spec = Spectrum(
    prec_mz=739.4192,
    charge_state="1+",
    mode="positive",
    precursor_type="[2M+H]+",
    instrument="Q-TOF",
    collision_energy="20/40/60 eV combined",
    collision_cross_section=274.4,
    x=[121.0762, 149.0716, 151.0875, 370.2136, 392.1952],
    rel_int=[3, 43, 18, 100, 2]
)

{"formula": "C21H27N3O3", "groups": "amide; benzene ring; pyrazole", "smiles": "CCOc1cc2c(cc1OCC)CN(C(=O)c1cn(C)nc1C1CC1)CC2"}
